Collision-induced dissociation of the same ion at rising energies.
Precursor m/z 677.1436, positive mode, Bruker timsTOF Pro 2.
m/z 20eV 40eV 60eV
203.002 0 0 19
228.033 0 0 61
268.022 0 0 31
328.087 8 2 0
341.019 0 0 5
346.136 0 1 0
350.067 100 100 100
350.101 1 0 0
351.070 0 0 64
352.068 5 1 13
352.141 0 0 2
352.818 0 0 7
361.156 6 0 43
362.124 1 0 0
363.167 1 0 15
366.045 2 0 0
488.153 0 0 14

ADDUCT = [2M+Na]+
FRAGMENTS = 350.067 C14H17NNaO6S+; 228.033 C9H10NO4S+; 203.002 C7H7O5S+
FORMULA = C14H17NO6S
SMILES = Cc1oc(C)c(S(=O)(=O)NC(C)Cc2ccco2)c1C(=O)O
NAME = 4-{[1-(furan-2-yl)propan-2-yl]sulfamoyl}-2,5-dimethylfuran-3-carboxylic acid
